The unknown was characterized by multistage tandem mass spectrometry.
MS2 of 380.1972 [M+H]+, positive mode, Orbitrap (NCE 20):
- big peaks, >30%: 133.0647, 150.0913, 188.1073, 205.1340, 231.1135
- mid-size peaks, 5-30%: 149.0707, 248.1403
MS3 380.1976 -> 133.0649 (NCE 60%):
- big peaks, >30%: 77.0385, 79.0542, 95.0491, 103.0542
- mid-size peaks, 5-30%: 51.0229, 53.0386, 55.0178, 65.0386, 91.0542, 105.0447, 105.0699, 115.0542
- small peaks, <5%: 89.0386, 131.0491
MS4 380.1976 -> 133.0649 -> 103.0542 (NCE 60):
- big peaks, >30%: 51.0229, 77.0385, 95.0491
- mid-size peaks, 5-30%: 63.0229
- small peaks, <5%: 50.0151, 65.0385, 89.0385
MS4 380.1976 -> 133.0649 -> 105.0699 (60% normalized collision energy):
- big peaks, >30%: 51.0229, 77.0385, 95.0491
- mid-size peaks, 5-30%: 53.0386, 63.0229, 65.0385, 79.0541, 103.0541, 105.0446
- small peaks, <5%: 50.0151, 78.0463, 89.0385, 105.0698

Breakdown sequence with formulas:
C22H26N3O3+ -(C13H17N3O2)-> C9H9O+ -(CH2O)-> C8H7+
C22H26N3O3+ -(C13H17N3O2)-> C9H9O+ -(CO)-> C8H9+
{"formula": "C22H25N3O3", "smiles": "O=C(NCc1cccc(NC(=O)C2CCC2)c1)NC1c2ccccc2CC1O"}
